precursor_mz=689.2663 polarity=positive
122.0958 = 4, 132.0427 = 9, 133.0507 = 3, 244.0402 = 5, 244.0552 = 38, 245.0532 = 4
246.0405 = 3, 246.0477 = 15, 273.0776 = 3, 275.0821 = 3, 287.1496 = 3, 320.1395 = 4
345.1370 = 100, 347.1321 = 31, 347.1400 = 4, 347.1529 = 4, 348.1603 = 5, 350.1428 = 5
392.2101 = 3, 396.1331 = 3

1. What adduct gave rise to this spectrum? [2M+H]+
2. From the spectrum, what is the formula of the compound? C19H21ClN2O2
3. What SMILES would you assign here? c1cccc(Cl)c1C(=O)Nc1cccc(CNC2CCOCC2)c1
4. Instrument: Bruker timsTOF Pro 2
5. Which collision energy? 20/40/60 eV combined
6. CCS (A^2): 256.8
